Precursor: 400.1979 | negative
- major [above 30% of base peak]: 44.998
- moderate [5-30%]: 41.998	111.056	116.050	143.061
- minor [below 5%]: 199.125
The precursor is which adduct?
[M+HCOO]-
Give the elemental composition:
C19H25N5O2
Structural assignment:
NC(=O)N1CCC(NC(=O)c2cn(-c3ccccc3)nc2C(C)(C)C)C1
MS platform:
Orbitrap ID-X
Which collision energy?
60% (normalized)
